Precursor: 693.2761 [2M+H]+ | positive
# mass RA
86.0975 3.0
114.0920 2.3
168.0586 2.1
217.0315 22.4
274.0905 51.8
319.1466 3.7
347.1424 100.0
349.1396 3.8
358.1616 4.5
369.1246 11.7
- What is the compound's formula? C18H22N2O3S
- Fragment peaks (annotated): 347.1424 C18H23N2O3S+, 274.0905 C15H16NO2S+, 217.0315 C12H9O2S+
- Functional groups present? amide, sulfonamide, benzene ring
- Inferred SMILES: CN(C)C(=O)C(C)(C)NS(=O)(=O)c1ccccc1-c1ccccc1
- Instrument: Bruker timsTOF Pro 2
- Energy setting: stepped 20/40/60 eV
- CCS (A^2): 251.4
